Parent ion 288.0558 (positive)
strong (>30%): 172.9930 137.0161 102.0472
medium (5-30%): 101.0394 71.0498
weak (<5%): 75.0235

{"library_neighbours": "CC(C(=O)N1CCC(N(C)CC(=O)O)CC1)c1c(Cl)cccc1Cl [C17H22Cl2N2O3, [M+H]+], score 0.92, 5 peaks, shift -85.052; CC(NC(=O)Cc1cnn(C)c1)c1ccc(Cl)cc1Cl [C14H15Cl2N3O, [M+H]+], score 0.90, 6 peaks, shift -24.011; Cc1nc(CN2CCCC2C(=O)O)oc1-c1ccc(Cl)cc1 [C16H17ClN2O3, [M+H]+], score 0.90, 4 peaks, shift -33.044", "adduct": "[M+H]+", "candidate_formulas": "C7H12F3N5S2 (-0.3 ppm), C12H6F5N3 (+1.2 ppm), C13H15Cl2NO2 (+1.9 ppm), C7H10ClN9S (+5.9 ppm), C9H13N5O2S2 (-8.9 ppm); 43 CHNOPSFCl formulas within 10 ppm", "formula": "C13H15Cl2NO2", "precursor_ion": "C13H16Cl2NO2+", "fragments": "172.9930 C8H7Cl2+, 137.0161 C8H6Cl+, 102.0472 C8H6+", "smiles": "CC(NC(=O)C1CCCO1)c1ccc(Cl)c(Cl)c1", "instrument": "Bruker timsTOF Pro 2", "collision_energy": "40 eV", "ccs": "166.0"}
